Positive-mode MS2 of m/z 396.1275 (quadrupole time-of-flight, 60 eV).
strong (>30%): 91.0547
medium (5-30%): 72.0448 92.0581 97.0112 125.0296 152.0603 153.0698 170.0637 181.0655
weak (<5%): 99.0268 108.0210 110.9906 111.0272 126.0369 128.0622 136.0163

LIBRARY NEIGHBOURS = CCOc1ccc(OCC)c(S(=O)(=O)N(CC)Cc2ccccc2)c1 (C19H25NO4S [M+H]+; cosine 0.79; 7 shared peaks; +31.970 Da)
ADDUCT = [M+H]+
NEUTRAL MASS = 395.1191
CANDIDATE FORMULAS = C9H18ClF4N9O2 (-1.5 ppm), C22H21NO4S (+2.8 ppm), C12H19F2N7O4S (+3.8 ppm), C19H17N5O5 (-6.9 ppm); 147 CHNOPSFCl formulas within 10 ppm
FORMULA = C22H21NO4S
PRECURSOR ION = C22H22NO4S+
FRAGMENTS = 181.0655 C13H9O+, 153.0698 C12H9+, 125.0296 C6H7NS+, 97.0112 C5H5S+, 91.0547 C7H7+
RDBE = 13
SMILES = O=C(c1cc(OCc2ccccc2)ccc1O)N1CCOC(c2ccsc2)C1
